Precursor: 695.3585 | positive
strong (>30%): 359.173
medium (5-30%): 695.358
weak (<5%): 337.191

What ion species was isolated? [2M+Na]+
Which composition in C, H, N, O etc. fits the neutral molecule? C21H24N2O2
Instrument: Bruker timsTOF Pro 2
Collision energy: 20 eV
CCS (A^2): 258.7
